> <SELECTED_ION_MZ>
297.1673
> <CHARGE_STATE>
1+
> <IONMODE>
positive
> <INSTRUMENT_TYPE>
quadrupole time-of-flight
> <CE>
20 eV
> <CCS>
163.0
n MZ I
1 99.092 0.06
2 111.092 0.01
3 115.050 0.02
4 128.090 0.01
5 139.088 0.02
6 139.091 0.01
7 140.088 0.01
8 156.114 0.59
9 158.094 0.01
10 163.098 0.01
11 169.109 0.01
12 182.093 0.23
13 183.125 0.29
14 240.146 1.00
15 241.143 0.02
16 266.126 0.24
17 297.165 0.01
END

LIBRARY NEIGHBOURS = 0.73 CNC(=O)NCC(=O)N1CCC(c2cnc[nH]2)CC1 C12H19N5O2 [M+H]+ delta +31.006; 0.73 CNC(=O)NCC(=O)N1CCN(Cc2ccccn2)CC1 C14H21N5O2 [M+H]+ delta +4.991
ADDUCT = [M+H]+
FORMULA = C12H20N6O3
PRECURSOR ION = C12H21N6O3+
FRAGMENTS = 266.126 C11H16N5O3+; 240.146 C10H18N5O2+; 183.125 C8H15N4O+; 182.093 C8H12N3O2+; 156.114 C7H14N3O+
SMILES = CNC(=O)NCC(=O)N1CCN(Cc2noc(C)n2)CC1
NAME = 3-methyl-1-(2-{4-[(5-methyl-1,2,4-oxadiazol-3-yl)methyl]piperazin-1-yl}-2-oxoethyl)urea
